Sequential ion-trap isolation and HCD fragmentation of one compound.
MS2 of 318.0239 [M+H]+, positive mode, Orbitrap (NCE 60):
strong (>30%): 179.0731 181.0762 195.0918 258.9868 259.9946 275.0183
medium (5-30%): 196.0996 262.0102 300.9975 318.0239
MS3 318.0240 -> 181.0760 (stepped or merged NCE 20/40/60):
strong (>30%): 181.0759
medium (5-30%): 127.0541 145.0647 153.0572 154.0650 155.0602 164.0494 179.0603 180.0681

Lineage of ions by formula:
C14H13BrN3O+ -(C2H4BrNO)-> C12H9N2+
Question: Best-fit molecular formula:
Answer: C14H12BrN3O
Question: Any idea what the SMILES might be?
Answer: Nc1ncc(Br)cc1-c1ccc2c(c1)CCNC2=O
